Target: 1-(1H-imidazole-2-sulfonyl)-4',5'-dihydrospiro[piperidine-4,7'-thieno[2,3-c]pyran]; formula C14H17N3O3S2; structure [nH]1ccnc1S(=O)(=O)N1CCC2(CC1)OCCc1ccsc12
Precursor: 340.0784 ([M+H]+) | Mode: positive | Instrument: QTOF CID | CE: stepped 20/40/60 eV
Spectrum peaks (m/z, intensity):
-----
175.0583:100
340.0793:56
147.0268:51
160.0225:30
193.0687:14
322.0691:13
148.0235:12
142.0780:11
130.9915:10
141.0707:10
97.0109:9
134.0193:9
-----
CCS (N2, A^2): 171.3
